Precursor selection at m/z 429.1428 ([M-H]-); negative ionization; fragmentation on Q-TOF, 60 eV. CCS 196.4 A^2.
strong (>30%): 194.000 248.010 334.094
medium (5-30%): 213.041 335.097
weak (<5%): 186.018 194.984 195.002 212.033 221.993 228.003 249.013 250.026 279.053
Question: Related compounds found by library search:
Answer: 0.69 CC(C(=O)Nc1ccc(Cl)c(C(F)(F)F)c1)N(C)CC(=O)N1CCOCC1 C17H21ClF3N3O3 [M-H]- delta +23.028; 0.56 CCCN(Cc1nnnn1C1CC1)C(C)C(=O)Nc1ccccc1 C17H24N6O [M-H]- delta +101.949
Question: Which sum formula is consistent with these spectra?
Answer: C18H22ClF3N6O
Question: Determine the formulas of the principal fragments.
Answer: 334.094 C14H16ClF3N3O-; 248.010 C10H6ClF3NO-; 194.000 C7H4ClF3N-; 186.018 C8H3F3NO-
Question: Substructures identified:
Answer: amide, tertiary amine, benzene ring, piperazine, trifluoromethyl, aryl chloride
Question: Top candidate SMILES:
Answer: [nH]1nc(CN2CCN(C(C)C(=O)Nc3ccc(Cl)c(C(F)(F)F)c3)CC2)nc1C
